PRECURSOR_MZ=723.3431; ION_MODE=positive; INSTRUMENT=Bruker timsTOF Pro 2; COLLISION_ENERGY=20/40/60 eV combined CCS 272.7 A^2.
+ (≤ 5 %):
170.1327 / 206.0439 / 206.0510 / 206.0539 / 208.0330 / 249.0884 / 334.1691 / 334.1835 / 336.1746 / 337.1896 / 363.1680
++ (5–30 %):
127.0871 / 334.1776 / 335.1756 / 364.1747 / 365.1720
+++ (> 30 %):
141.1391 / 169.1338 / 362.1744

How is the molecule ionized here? [2M+H]+
Candidate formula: C18H24ClN5O
Functional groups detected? lactam, tertiary amine, benzene ring, piperazine, aryl chloride
Structure, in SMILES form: CCCC1(C)C(=O)NCCN1Cc1nnc(-c2ccc(Cl)cc2)n1C
Annotated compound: 4-{[5-(4-chlorophenyl)-4-methyl-4H-1,2,4-triazol-3-yl]methyl}-3-methyl-3-propylpiperazin-2-one
